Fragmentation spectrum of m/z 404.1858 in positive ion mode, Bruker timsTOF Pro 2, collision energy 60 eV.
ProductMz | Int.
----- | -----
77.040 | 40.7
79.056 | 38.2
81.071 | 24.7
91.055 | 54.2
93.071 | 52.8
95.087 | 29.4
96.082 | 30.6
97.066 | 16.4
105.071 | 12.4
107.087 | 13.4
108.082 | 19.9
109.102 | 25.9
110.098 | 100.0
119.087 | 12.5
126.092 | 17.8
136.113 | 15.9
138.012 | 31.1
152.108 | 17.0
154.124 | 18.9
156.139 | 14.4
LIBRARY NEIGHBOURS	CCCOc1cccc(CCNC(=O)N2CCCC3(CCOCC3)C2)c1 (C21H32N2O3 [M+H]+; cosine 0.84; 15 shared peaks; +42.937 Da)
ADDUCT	[M+H]+
FORMULA	C20H26ClN5O2
SMILES	CCC(C(=O)N1CCCC2(CCOCC2)C1)n1nnc(-c2ccc(Cl)cc2)n1
NAME	2-[5-(4-chlorophenyl)-2H-1,2,3,4-tetrazol-2-yl]-1-{9-oxa-2-azaspiro[5.5]undecan-2-yl}butan-1-one
